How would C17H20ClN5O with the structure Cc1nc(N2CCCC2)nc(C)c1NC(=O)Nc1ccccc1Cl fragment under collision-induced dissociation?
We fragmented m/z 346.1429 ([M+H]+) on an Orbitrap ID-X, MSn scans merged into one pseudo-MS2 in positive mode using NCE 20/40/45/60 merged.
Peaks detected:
55.054 35
67.029 35
135.055 30
148.050 45
149.082 24
165.077 22
166.061 104
177.077 400
193.145 30
217.108 318
219.124 999
346.142 493
